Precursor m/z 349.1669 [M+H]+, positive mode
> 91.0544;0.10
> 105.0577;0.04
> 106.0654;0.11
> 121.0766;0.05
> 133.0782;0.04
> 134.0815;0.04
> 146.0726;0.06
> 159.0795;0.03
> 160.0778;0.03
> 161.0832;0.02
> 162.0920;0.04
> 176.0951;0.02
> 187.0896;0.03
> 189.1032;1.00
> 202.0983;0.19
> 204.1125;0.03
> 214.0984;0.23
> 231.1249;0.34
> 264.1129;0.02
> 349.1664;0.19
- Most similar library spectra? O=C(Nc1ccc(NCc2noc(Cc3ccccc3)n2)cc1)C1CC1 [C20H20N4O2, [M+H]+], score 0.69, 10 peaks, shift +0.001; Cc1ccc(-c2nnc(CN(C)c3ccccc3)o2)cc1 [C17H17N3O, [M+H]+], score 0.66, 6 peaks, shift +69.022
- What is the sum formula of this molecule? C20H20N4O2
- Diagnostic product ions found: 91.0544 = benzyl/tropylium
- Structure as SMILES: O=C1CCCN1c1ccc(NCc2noc(Cc3ccccc3)n2)cc1
- Instrument: Bruker timsTOF Pro 2
- Which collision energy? 20/40/60 eV combined
- CCS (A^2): 190.5
